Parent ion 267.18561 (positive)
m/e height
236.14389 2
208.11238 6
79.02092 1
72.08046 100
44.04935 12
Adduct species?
[M+H]+
exact_mass_neutral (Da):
266.1783
Candidate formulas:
C18H22N2 (+0.1 ppm), C8H20F2N8 (+1.6 ppm), C10H26N4O2S (+2.6 ppm), C15H23FN2O (-4.2 ppm)
Which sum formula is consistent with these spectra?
C18H22N2
Assign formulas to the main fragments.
208.11238 C15H14N+; 72.08046 C4H10N+; 44.04935 C2H6N+
Double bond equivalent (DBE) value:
9
What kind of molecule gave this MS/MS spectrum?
Organoheterocyclic compounds > Benzazepines > Dibenzazepines
Structure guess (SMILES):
CNCCCN1c2ccccc2CCc2ccccc21
Chemical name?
desipramine
Instrument:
Orbitrap ID-X
Energy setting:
NCE 30%
